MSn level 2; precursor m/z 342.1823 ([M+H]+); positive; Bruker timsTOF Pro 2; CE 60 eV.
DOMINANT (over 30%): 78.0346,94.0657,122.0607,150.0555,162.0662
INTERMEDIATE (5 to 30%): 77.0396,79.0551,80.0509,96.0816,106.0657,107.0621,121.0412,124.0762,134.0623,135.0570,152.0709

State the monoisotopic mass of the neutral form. 341.1739
Possible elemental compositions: C19H23N3O3 (+3.2 ppm), C13H24N7O2P (+6.2 ppm), C12H28FN5OS2 (+9.1 ppm); 40 CHNOPSFCl formulas within 10 ppm
Chemical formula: C19H23N3O3
Fragment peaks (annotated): 162.0662 C8H8N3O+; 94.0657 C6H8N+; 78.0346 C5H4N+
Ring/double-bond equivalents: 10
What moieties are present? amide; pyridine
Proposed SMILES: O=C(c1coc(C2CCOCC2)n1)N(c1ccccn1)C1CCCC1
